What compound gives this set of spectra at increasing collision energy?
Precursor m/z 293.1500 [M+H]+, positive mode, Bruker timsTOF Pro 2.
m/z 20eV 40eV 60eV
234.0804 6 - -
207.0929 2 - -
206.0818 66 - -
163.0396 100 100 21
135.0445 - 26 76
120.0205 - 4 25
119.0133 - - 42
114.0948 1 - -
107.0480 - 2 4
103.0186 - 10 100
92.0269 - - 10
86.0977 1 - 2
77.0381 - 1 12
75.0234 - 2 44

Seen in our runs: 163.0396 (C9H7O3+) tops the low-energy scan, 103.0186 (C7H3O+) tops the high-energy scan.
Which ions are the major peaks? 206.0818 C11H12NO3+; 163.0396 C9H7O3+; 135.0445 C8H7O2+; 120.0205 C7H4O2+; 119.0133 C7H3O2+; 103.0186 C7H3O+; 77.0381 C6H5+; 75.0234 C6H3+. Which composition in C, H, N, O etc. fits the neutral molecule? C15H20N2O4. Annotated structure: CCCNC(=O)C(C)NC(=O)c1ccc(C(=O)OC)cc1.
